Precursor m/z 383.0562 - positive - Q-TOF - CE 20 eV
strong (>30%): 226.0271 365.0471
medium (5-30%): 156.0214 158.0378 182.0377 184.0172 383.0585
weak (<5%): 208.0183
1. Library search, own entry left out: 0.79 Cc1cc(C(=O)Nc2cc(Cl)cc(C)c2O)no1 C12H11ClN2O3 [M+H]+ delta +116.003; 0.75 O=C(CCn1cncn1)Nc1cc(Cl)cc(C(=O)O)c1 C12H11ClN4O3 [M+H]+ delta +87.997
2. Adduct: [M+H]+
3. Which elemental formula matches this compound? C17H16Cl2N2O4
4. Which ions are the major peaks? 365.0471 C17H15Cl2N2O3+; 226.0271 C10H9ClNO3+; 182.0377 C9H9ClNO+; 158.0378 C7H9ClNO+; 156.0214 C7H7ClNO+
5. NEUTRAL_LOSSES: H2O (water) to 365.0471
6. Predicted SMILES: COc1ccc(NC(=O)CC(=O)Nc2ccc(OC)c(Cl)c2)cc1Cl
